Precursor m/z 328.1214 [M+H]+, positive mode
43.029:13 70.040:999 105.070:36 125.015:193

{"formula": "C18H18ClN3O", "precursor_ion": "C18H19ClN3O+", "rdbe": "11", "class": "Phenylpropanoids and polyketides > Linear 1,3-diarylpropanoids", "smiles": "CC(O)(c1ccccc1)C(Cc1ccc(Cl)cc1)n1cncn1", "name": "Brassinazole", "instrument": "Orbitrap ID-X", "collision_energy": "NCE 60"}
